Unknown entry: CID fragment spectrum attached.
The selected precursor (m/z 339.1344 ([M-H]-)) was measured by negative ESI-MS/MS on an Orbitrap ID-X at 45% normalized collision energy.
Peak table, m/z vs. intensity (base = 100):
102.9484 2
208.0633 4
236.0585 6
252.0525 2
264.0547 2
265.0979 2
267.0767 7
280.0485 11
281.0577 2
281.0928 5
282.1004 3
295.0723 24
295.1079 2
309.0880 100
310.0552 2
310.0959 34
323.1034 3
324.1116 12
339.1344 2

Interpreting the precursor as [M-H]- gives M = 339.1344 + 1.0073, i.e. 340.1417 Da.
5 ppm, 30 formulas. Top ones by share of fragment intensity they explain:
C11H24N4O6S +0.1 ppm, 98%
C15H24F3O3P +0.5 ppm, 97%
C14H21ClN6O2 +0.7 ppm, 95%
C11H21F5N2O4 -1.4 ppm, 97%
C19H20N2O4 -1.9 ppm, 99%
Equal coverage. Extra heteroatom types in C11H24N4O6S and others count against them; C19H20N2O4 stands (-1.9 ppm, RDBE 11).
MS2 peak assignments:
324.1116 C18H16N2O4-, loss of a methyl radical (CH3)
323.1034 C18H15N2O4-, loss of CH4
310.0959 C17H14N2O4-, loss of C2H5
309.0880 C17H13N2O4-, loss of C2H6
295.0723 C16H11N2O4-, loss of C3H8
281.0928 C16H13N2O3-, loss of C3H6O
267.0767 C15H11N2O3-, loss of C4H8O
Parts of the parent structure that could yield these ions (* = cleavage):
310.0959 *Oc1ccc(-c2[nH]ncc2-c2ccc(OC)c(OC)c2)c(O)c1
309.0880 *Oc1ccc(-c2[nH]ncc2-c2ccc(OC)c(OC)c2)c(O)c1
Formula C19H20N2O4 - structure CCOc1ccc(-c2[nH]ncc2-c2ccc(OC)c(OC)c2)c(O)c1.
